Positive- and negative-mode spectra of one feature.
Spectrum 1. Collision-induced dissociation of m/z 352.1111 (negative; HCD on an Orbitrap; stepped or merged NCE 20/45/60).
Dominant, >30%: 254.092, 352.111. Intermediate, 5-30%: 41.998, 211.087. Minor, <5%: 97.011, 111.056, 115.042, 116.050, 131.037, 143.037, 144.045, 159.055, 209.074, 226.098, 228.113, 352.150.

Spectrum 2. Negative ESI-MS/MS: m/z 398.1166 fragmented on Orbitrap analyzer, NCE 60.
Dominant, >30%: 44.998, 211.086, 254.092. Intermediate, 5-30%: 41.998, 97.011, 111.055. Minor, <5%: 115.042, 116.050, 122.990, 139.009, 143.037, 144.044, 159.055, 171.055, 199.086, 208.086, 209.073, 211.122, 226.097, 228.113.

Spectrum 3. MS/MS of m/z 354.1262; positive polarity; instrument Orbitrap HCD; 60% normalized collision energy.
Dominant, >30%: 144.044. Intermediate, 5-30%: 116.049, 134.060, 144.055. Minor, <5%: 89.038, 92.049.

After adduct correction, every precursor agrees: 353.1184 from 352.1111 as [M-H]-, 353.1184 from 398.1166 as [M+HCOO]-, 353.1189 from 354.1262 as [M+H]+.
Q: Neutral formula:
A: C19H19N3O2S
Q: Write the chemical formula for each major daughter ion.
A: from the [M+HCOO]- precursor, 254.092 C14H12N3O2-; 211.086 C13H11N2O-; 111.055 C5H7N2O-; 97.011 C5H5S-; 41.998 CNO-
Q: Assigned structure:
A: O=C(Cc1ccsc1)NC1CCN(C(=O)c2ccc3cc[nH]c3c2)C1
